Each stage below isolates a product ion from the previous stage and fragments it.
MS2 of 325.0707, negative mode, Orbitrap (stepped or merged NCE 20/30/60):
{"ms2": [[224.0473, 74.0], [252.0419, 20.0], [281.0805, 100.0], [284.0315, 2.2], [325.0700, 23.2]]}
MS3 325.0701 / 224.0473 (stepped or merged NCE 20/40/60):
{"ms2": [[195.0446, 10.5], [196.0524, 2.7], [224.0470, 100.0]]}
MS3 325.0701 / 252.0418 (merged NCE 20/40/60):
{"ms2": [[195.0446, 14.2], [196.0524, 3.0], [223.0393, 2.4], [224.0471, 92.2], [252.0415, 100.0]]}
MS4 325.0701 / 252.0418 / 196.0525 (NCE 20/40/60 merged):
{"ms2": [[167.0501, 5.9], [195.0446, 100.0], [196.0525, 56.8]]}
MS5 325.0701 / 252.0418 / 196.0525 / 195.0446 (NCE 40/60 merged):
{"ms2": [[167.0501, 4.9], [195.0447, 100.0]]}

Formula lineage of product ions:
C18H13O6-, minus C4H5O3 gives C14H8O3-
C18H13O6-, minus C3H5O2 gives C15H8O4-, minus C2O2 gives C13H8O2-, minus H gives C13H7O2-
adduct	[M-H]-
formula	C18H14O6
smiles	C1(=O)c2c(O)cccc2C(=O)c2cc(C(=O)O)c(CCC)c(O)c21
